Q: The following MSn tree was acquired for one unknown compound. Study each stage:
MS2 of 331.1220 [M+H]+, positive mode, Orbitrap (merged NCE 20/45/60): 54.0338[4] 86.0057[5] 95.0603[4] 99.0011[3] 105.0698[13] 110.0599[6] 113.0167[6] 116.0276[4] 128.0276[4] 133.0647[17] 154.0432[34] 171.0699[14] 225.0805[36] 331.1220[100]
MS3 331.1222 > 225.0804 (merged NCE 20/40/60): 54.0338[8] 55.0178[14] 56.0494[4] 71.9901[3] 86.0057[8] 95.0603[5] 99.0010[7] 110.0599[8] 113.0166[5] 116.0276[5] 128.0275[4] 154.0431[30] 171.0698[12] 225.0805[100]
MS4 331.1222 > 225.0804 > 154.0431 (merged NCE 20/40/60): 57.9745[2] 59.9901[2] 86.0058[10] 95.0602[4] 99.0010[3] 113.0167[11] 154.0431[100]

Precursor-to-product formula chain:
C16H19N4O2S+ -(C7H6O)-> C9H13N4OS+ -(C3H5NO)-> C6H8N3S+
Formula	C16H18N4O2S
Smiles	Cc1nnc(N2CC(NC(=O)C3CCc4ccccc4O3)C2)s1
